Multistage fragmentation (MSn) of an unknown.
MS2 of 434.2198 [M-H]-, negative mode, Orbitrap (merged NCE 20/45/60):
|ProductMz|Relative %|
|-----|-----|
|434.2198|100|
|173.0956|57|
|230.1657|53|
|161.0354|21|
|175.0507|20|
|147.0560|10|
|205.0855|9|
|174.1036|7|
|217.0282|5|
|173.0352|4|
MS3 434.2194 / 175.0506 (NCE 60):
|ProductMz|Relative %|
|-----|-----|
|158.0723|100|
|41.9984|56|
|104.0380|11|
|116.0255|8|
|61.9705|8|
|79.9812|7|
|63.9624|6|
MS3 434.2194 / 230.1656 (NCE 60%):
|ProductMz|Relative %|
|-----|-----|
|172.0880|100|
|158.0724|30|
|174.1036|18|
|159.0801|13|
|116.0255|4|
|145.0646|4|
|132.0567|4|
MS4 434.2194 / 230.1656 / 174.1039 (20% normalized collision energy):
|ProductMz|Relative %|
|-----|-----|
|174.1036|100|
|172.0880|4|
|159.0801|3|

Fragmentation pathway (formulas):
C24H28N5O3-, minus C15H21N3O gives C9H7N2O2-
C24H28N5O3-, minus C10H8N2O3 gives C14H20N3-, minus C4H8 gives C10H12N3-
Formula: C24H29N5O3
Smiles: Cc1nn(C(C)(C)C)c2nc(C(C)C)cc(C(=O)Nc3ccc4c(c3)OCC(=O)N4C)c12
